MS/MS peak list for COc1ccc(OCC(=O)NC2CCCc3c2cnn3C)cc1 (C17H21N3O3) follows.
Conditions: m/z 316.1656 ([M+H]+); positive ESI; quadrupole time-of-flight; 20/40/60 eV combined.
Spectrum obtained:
30-100%: m/z 135.0922 [C8H11N2+] / 316.1662 [C17H22N3O3+]
5-30%: m/z 150.1032 [C8H12N3+] / 134.0840 [C8H10N2+] / 133.0764 [C8H9N2+] / 94.0655 [C6H8N+] / 119.0610 [C7H7N2+]
0-5%: m/z 178.0981 [C9H12N3O+] / 123.0922 [C7H11N2+] / 77.0387 [C6H5+] / 93.0577 [C6H7N+] / 106.0655 [C7H8N+] / 95.0611 [C5H7N2+] / 108.0810 [C7H10N+]
Ion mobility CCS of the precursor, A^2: 170.0
